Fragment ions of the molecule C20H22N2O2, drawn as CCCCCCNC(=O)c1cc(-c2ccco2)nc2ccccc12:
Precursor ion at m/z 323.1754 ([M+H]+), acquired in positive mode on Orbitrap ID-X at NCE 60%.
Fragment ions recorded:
168.0809 , 100; 196.0757 , 56; 167.0730 , 42; 195.0680 , 39; 281.1287 , 33; 239.0817 , 27; 212.0707 , 26; 323.1756 , 25.
